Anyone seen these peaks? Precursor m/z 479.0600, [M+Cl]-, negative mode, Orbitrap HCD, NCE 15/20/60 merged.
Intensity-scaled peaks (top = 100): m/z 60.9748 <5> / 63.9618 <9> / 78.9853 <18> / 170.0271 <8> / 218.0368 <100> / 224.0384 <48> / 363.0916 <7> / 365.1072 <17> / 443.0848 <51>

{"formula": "C22H21ClN2O4S", "groups": "amide, aniline nitrogen, sulfonamide, benzene ring, aryl chloride", "smiles": "CC(C(=O)Nc1cc(Cl)ccc1Oc1ccccc1)N(c1ccccc1)S(C)(=O)=O"}
